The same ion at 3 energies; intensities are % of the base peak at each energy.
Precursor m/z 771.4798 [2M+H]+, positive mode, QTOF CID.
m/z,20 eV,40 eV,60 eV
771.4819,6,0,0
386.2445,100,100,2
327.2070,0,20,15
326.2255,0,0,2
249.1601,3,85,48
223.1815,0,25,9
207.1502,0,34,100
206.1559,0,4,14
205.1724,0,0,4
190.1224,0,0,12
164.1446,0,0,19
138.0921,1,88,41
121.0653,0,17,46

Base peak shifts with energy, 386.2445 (C22H32N3O3+) first, then 207.1502 (C12H19N2O+) at the top of the ramp.
{"fragments": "386.2445 C22H32N3O3+; 327.2070 C20H27N2O2+; 249.1601 C14H21N2O2+; 223.1815 C13H23N2O+; 207.1502 C12H19N2O+; 206.1559 C13H20NO+; 190.1224 C12H16NO+; 164.1446 C11H18N+", "formula": "C22H31N3O3", "smiles": "C1C2CC3CC1C(CNC(=O)NCCc1ccc(O)cc1)(NC(C)=O)C(C3)C2", "name": "N-{2-[({[2-(4-hydroxyphenyl)ethyl]carbamoyl}amino)methyl]adamantan-2-yl}acetamide"}
